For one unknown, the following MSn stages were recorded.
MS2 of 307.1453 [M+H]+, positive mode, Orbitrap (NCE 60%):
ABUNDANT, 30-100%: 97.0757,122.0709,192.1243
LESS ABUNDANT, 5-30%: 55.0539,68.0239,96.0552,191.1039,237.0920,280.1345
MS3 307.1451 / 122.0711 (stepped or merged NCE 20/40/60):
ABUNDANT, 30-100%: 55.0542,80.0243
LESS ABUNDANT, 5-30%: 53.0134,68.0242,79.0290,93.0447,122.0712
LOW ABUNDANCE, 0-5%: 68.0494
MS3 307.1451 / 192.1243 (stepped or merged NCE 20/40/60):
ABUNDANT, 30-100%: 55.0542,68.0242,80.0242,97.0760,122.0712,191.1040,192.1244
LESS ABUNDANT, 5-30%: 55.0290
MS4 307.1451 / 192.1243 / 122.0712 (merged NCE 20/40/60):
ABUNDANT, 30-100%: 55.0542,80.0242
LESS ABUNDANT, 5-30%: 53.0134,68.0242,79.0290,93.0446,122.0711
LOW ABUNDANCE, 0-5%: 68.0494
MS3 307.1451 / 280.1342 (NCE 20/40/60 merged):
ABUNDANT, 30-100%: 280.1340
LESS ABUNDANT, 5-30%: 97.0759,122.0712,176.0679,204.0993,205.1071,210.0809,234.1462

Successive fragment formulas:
C12H19N8S+, minus C3H5N3S gives C9H14N5+
C12H19N8S+, minus CHN gives C11H18N7S+
1. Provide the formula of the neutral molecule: C12H18N8S
2. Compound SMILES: CCNc1nc(N2CCCC2)nc(-n2cnc(SC)n2)n1
3. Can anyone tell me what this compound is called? N-ETHYL-4-[3-(METHYLSULFANYL)-1H-1,2,4-TRIAZOL-1-YL]-6-(PYRROLIDIN-1-YL)-1,3,5-TRIAZIN-2-AMINE
